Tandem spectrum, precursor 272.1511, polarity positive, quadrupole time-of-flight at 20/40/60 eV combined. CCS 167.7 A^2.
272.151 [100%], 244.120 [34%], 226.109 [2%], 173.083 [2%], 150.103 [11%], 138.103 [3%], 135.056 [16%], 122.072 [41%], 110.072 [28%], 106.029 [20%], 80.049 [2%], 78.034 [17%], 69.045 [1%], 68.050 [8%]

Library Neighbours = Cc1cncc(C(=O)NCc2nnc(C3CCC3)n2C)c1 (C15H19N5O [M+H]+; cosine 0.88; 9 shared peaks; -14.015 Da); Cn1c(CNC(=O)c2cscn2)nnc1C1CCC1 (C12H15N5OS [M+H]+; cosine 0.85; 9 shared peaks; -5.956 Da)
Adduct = [M+H]+
Neutral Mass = 271.1433
Formula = C14H17N5O
Fragments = 244.120 C12H14N5O+; 150.103 C8H12N3+; 135.056 C7H7N2O+; 122.072 C6H8N3+; 110.072 C5H8N3+; 106.029 C6H4NO+; 78.034 C5H4N+
Groups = amide, pyridine
Smiles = Cn1c(CNC(=O)c2ccncc2)nnc1C1CCC1
Name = N-[(5-cyclobutyl-4-methyl-4H-1,2,4-triazol-3-yl)methyl]pyridine-4-carboxamide
